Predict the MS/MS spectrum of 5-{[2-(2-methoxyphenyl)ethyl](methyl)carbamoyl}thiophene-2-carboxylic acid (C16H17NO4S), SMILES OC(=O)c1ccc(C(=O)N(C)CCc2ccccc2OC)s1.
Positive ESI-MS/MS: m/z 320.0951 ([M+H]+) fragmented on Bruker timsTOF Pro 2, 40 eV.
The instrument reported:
S (>30%):
105.070,135.081,154.980
M (5-30%):
77.039,79.054,103.055,110.991,120.057
W (<5%):
82.995,91.054,107.086,156.976
